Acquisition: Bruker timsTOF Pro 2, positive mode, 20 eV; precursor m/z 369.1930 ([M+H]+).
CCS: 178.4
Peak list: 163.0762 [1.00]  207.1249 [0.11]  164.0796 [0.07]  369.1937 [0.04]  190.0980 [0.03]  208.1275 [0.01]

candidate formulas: C17H25FN4O4 (-0.7 ppm), C20H24N4O3 (+2.4 ppm), C15H30F2N4S2 (-6.2 ppm), C20H27ClF2N2 (+7.2 ppm); 58 CHNOPSFCl formulas within 10 ppm
formula: C20H24N4O3
fragments: 207.1249 C10H15N4O+, 163.0762 C10H11O2+
name: N-[2-(1,3-dioxaindan-5-yl)propan-2-yl]-1-(pyrimidin-2-yl)piperidine-4-carboxamide
smiles: CC(C)(NC(=O)C1CCN(c2ncccn2)CC1)c1ccc2c(c1)OCO2
